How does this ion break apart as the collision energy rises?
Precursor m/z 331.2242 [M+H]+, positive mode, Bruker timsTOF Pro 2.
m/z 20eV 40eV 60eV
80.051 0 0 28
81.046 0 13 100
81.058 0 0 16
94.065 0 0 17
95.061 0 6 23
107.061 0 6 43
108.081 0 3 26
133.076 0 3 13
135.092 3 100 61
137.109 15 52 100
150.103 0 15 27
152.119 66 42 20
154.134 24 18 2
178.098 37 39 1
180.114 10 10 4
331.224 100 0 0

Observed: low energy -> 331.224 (C17H27N6O+) base peak; high energy -> 137.109 (C8H13N2+) base peak.
What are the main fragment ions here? 180.114 C9H14N3O+; 178.098 C9H12N3O+; 154.134 C8H16N3+; 152.119 C8H14N3+; 150.103 C8H12N3+; 137.109 C8H13N2+; 135.092 C8H11N2+; 133.076 C8H9N2+. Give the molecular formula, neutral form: C17H26N6O. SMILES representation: c1(C)nn(C)c(C)c1CCNC(=O)N1CCC(c2ccn[nH]2)CC1.
